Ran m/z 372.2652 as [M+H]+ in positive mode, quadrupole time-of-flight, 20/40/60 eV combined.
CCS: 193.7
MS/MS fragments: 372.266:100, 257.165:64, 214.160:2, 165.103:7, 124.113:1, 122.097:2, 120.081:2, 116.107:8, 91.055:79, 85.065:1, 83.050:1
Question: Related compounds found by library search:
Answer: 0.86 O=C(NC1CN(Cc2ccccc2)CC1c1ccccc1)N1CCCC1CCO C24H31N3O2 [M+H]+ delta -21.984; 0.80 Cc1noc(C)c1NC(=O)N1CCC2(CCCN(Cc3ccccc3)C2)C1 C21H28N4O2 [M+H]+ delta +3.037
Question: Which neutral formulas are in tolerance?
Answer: C22H33N3O2 (+1.7 ppm), C17H34ClN7 (+4.0 ppm), C15H30FN9O (+5.9 ppm), C20H32F3N3 (+8.3 ppm), C14H34FN5O5 (+9.5 ppm); 23 CHNOPSFCl formulas within 10 ppm
Question: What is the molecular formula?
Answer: C22H33N3O2
Question: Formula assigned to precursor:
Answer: C22H34N3O2+
Question: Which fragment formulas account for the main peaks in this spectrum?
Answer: 257.165 C16H21N2O+, 165.103 C9H13N2O+, 116.107 C6H14NO+, 91.055 C7H7+
Question: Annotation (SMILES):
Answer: CN(C(=O)NC1CCC2CN(Cc3ccccc3)CC2C1)C1CCOCC1
